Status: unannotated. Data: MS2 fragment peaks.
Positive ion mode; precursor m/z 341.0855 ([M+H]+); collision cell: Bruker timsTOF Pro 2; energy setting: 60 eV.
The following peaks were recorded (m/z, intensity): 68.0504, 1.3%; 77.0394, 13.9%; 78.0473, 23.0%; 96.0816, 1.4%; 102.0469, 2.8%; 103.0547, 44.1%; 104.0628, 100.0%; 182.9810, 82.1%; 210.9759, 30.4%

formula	C15H21BrN2O2
smiles	Cc1cc(C(=O)NCC2CNCCCO2)c(C)cc1Br
name	4-bromo-2,5-dimethyl-N-[(1,4-oxazepan-2-yl)methyl]benzamide
